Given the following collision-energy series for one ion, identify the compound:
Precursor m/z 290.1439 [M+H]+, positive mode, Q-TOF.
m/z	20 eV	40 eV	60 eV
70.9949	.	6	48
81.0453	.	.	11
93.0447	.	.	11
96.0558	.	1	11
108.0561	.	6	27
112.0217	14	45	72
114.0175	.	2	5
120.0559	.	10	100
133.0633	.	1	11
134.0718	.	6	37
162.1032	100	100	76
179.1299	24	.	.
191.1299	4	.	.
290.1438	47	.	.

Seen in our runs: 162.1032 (C9H12N3+) tops the low-energy scan, 120.0559 (C6H6N3+) tops the high-energy scan.
1. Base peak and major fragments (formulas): 179.1299 C9H15N4+; 162.1032 C9H12N3+; 134.0718 C7H8N3+; 133.0633 C7H7N3+; 120.0559 C6H6N3+; 112.0217 C5H6NS+; 108.0561 C5H6N3+; 96.0558 C4H6N3+
2. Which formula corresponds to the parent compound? C14H19N5S
3. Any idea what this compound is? [(2-methyl-1,3-thiazol-5-yl)methyl]({[1-(pyridazin-3-yl)pyrrolidin-2-yl]methyl})amine
4. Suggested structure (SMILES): Cc1ncc(CNCC2CCCN2c2cccnn2)s1
